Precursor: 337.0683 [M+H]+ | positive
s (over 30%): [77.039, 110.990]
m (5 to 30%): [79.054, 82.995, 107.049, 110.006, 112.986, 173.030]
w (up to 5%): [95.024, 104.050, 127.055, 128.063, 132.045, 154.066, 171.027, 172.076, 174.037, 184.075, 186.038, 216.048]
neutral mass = 336.0602
formula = C15H16N2O3S2
fragments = 132.045 C8H6NO+, 110.990 C5H3OS+, 110.006 C5H4NS+, 82.995 C4H3S+, 77.039 C6H5+
smiles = Cc1c(NC(=O)c2ccsc2)cccc1S(=O)(=O)NC1CC1
instrument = Bruker timsTOF Pro 2
collision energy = 60 eV
ccs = 179.8
